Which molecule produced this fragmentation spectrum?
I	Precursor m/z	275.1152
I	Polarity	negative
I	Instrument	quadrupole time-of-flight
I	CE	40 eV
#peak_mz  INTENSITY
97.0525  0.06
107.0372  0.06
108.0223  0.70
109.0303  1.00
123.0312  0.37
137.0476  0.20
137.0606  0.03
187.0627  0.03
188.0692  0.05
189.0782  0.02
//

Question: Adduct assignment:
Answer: [M-H]-
Question: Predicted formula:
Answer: C13H16N4O3
Question: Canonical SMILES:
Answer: CCOc1ccccc1OCC(=O)Nc1n[nH]c(C)n1
